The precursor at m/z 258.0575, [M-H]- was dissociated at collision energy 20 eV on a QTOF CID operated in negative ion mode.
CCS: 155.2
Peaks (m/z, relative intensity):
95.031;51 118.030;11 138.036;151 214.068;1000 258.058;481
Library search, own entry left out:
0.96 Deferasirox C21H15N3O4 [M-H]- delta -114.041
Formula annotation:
C14H10FNO3
Best-matching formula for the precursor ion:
C14H9FNO3-
Q: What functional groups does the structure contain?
carboxylic acid; amide; benzene ring; aryl fluoride
SMILES:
c1ccc(C(=O)O)cc1NC(=O)c1ccc(F)cc1
Name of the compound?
3-(4-fluorobenzamido)benzoic acid
